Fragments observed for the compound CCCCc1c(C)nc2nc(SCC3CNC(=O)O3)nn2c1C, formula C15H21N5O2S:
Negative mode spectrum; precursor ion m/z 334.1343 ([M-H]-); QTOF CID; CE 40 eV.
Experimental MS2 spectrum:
+++ over 30% at m/z 203.1305 [C11H15N4-].
++ 5 to 30% at m/z 160.0755, 235.1027 [C11H15N4S-].
+ up to 5% at m/z 173.0833 [C9H9N4-], 192.0469, 159.0673 [C8H7N4-], 178.0320, 219.0708 [C10H11N4S-].
